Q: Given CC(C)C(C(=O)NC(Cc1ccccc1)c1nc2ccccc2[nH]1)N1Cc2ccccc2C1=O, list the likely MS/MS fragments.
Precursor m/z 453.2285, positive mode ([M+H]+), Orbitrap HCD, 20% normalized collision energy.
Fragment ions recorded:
   Ion m/z        int
  188.1071        999
  453.2289        760
  216.1021        680
  221.1076        112
  215.1180         62
